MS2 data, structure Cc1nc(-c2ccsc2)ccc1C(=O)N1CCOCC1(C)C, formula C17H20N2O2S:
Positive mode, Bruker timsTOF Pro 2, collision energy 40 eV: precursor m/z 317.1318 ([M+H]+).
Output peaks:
317.132 | 11 <C17H21N2O2S+> / 261.069 | 10 <C13H13N2O2S+> / 202.033 | 100 <C11H8NOS+> / 189.061 | 3 / 176.042 | 5 <C9H8N2S+> / 174.038 | 58 <C10H8NS+> / 173.030 | 3 <C10H7NS+> / 147.026 | 5
